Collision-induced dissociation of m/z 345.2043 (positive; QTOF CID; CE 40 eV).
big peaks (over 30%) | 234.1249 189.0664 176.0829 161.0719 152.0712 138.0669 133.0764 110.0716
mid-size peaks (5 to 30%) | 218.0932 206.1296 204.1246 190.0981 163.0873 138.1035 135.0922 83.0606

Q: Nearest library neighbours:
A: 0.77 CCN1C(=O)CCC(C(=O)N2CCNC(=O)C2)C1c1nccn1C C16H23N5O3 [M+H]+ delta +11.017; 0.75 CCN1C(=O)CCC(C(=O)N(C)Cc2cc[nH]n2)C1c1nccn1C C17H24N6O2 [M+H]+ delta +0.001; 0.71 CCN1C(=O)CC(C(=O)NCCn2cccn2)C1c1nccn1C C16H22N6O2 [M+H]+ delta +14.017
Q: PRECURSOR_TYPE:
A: [M+H]+
Q: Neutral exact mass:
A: 344.1961
Q: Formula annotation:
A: C17H24N6O2
Q: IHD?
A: 9
Q: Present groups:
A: amide, lactam, imidazole, pyrazole
Q: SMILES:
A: CCN1C(=O)CCC(C(=O)N(C)c2ccn(C)n2)C1c1nccn1C
